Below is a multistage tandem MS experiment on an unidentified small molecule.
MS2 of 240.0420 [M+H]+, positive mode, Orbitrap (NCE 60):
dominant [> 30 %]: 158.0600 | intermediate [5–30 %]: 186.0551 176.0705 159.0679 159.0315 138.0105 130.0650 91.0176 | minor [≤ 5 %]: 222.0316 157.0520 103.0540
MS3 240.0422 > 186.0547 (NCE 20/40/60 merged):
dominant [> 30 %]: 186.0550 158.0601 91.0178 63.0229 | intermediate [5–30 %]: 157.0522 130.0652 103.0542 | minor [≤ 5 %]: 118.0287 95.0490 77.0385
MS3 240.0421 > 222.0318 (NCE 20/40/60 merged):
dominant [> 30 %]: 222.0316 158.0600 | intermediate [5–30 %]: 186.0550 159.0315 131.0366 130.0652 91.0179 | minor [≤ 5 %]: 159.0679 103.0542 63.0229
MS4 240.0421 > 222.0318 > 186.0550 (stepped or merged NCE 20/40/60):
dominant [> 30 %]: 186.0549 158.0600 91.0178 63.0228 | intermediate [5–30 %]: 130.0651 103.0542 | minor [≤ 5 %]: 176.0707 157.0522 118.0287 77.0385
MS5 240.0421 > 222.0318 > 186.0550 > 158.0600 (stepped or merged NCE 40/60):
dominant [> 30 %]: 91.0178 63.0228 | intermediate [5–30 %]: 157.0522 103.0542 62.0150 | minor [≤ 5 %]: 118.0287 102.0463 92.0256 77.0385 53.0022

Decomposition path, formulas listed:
C11H11ClNO3+ -(ClH3O)-> C11H8NO2+
C11H11ClNO3+ -(H2O)-> C11H9ClNO2+ -(ClH)-> C11H8NO2+ -(CO)-> C10H8NO+
Question: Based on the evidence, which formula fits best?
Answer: C11H10ClNO3
Question: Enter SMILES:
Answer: O=C(O)c1ccc(Cl)c(N2CCCC2=O)c1
Question: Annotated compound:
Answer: 4-chloro-3-(2-oxopyrrolidin-1-yl)benzoic Acid
